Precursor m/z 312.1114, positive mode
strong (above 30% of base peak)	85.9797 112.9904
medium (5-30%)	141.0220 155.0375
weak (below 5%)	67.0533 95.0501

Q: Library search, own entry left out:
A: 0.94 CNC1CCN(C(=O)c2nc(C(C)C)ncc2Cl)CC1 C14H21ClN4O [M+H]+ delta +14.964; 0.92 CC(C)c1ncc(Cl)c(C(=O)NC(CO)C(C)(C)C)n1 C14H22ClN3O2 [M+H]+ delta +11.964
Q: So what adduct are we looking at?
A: [M+H]+
Q: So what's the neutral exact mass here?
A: 311.1037
Q: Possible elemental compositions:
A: C13H10FN9 (-0.6 ppm), C14H18ClN3O3 (+1.5 ppm), C11H19ClFN3O4 (-2.2 ppm), C9H18ClF4N3O2 (+5.6 ppm), C15H13N5O3 (+7.3 ppm); 40 CHNOPSFCl formulas within 10 ppm
Q: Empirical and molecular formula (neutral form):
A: C14H18ClN3O3
Q: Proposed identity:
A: 2-{[5-chloro-2-(propan-2-yl)pyrimidin-4-yl]formamido}-2-cyclopropylpropanoic acid
Q: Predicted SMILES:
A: CC(C)c1ncc(Cl)c(C(=O)NC(C)(C(=O)O)C2CC2)n1
Q: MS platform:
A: Bruker timsTOF Pro 2
Q: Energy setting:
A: 60 eV
Q: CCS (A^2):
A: 170.0
